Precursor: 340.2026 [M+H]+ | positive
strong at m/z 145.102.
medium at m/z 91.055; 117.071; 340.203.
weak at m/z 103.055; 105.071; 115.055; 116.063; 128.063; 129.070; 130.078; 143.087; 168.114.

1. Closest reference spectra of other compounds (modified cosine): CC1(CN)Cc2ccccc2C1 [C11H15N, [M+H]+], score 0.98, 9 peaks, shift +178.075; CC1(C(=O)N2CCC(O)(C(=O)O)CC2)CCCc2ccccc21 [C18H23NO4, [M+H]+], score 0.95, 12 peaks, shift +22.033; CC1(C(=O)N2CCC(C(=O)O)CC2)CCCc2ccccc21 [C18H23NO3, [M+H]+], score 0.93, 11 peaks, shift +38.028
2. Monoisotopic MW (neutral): 339.1947
3. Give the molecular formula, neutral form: C20H25N3O2
4. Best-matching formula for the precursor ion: C20H26N3O2+
5. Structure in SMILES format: Cc1noc(C2CCN(C(=O)C3(C)CCCc4ccccc43)CC2)n1
6. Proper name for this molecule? 1-(1-methyl-1,2,3,4-tetrahydronaphthalene-1-carbonyl)-4-(3-methyl-1,2,4-oxadiazol-5-yl)piperidine
7. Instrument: Bruker timsTOF Pro 2
8. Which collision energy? 20/40/60 eV combined
9. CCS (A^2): 182.3
